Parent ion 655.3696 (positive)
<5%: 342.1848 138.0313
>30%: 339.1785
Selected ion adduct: [2M+Na]+
Identify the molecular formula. C17H24N4O2
Write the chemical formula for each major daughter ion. 339.1785 C17H24N4NaO2+
What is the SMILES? CN(C)c1ccc(C(=O)NC2C3CCOC3C23CCCC3)nn1
Which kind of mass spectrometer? Bruker timsTOF Pro 2
CE: 20 eV
